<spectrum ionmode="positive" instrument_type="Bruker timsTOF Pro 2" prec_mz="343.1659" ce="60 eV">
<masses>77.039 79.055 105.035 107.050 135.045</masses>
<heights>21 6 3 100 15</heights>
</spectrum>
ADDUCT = [M+H]+
NEUTRAL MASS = 342.1580
PRECURSOR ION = C19H23N2O4+
FRAGMENTS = 135.045 C8H7O2+; 107.050 C7H7O+; 77.039 C6H5+
DIAGNOSTIC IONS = 135.045 = methylenedioxybenzyl or methoxybenzoyl; 107.050 = hydroxybenzyl; 77.039 = phenyl
FORMULA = C19H22N2O4
RDBE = 10
GROUPS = urea, benzene ring
SMILES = O=C(NCc1ccc(OC(C)C)cc1)NCc1ccc2c(c1)OCO2
